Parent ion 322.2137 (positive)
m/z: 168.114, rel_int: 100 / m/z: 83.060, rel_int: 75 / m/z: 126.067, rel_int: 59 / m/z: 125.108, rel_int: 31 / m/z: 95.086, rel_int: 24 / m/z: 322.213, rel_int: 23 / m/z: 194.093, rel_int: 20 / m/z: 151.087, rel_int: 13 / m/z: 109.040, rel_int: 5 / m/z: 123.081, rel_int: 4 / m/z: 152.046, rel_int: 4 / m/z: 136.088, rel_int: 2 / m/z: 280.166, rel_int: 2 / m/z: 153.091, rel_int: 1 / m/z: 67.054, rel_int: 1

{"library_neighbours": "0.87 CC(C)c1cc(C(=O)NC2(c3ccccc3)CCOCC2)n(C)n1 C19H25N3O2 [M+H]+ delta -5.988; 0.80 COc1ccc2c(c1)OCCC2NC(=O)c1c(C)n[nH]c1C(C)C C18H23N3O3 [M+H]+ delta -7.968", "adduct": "[M+H]+", "formula": "C17H27N3O3", "precursor_ion": "C17H28N3O3+", "fragments": "194.093 C9H12N3O2+, 168.114 C8H14N3O+, 151.087 C8H11N2O+, 126.067 C5H8N3O+, 125.108 C7H13N2+, 109.040 C5H5N2O+, 95.086 C7H11+, 83.060 C4H7N2+", "rdbe": "6", "groups": "ester, amide, methoxy, pyrazole", "name": "methyl 2-methyl-2-[1-methyl-3-(propan-2-yl)-1H-pyrazole-5-amido]cyclohexane-1-carboxylate", "smiles": "COC(=O)C1CCCCC1(C)NC(=O)c1cc(C(C)C)nn1C", "instrument": "Bruker timsTOF Pro 2", "collision_energy": "40 eV", "ccs": "183.2"}
